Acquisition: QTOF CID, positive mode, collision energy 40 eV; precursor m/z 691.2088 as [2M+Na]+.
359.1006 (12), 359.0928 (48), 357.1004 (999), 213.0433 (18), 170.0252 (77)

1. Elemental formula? C15H18N4O3S
2. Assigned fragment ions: 170.0252 C5H9NNaO2S+
3. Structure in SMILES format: c1ccccc1-c1cn(CC(=O)N2CCC(S(C)(=O)=O)C2)nn1
